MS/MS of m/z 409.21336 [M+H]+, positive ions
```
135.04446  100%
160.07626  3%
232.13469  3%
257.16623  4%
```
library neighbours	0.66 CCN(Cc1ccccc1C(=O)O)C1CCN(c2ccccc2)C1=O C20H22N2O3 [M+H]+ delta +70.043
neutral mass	408.2049
formula	C24H28N2O4
fragments	257.16623 C16H21N2O+, 135.04446 C8H7O2+
groups	amide; methoxy; benzene ring; piperidine
smiles	COc1ccccc1C(=O)N1CCC(COc2ccccc2C(=O)NC2CC2)CC1
instrument	Orbitrap ID-X
collision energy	NCE 30%
